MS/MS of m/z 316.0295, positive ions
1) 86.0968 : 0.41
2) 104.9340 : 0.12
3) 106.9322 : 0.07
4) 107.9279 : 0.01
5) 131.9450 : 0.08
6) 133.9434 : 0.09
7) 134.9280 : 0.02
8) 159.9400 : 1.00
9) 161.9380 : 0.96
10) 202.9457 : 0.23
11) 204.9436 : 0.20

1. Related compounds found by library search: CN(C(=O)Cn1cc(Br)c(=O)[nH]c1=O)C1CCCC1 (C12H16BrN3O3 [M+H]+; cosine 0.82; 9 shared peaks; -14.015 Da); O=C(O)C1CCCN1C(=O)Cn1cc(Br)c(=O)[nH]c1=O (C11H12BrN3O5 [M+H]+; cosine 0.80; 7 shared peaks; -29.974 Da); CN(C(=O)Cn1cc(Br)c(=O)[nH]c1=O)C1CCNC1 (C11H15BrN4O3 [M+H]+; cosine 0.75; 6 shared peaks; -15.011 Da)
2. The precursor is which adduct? [M+H]+
3. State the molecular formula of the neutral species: C11H14BrN3O3
4. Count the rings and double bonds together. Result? 6
5. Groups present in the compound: amide, pyrimidine, aryl bromide
6. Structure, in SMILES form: CCN(C(=O)Cn1cc(Br)c(=O)[nH]c1=O)C1CC1
7. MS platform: Bruker timsTOF Pro 2
8. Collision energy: 40 eV
9. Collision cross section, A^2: 160.6
